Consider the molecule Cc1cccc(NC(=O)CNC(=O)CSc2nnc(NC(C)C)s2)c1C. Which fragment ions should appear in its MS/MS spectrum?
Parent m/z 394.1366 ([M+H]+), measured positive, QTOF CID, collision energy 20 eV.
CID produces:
[140.0827,2] | [216.0266,100] [C7H10N3OS2+] | [218.0223,11] | [245.0523,9] [C8H13N4OS2+] | [273.0479,36] | [275.0434,4] [C12H11N4S2+] | [394.1365,17] [C17H24N5O2S2+]
